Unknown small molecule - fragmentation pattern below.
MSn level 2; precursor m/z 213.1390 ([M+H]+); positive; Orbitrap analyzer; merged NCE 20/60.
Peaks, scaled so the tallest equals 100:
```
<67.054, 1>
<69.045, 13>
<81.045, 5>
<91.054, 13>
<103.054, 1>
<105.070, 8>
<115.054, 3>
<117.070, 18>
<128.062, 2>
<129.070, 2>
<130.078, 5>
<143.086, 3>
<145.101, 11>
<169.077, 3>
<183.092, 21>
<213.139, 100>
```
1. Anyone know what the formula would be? C14H16N2
2. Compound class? Benzenoids > Indanes
3. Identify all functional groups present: benzene ring, imidazole
4. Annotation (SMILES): CCC1(c2cnc[nH]2)Cc2ccccc2C1
5. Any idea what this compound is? Atipamezole
